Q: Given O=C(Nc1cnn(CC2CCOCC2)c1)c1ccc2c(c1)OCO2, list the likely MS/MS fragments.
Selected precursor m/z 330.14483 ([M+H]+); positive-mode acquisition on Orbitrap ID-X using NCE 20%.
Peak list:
strong (>30%): 330.14450 [C17H20N3O4+] 99.07990 [C6H11O+]
weak (<5%): 232.07156 [C11H10N3O3+] 69.06942 [C5H9+] 81.06932 [C6H9+]
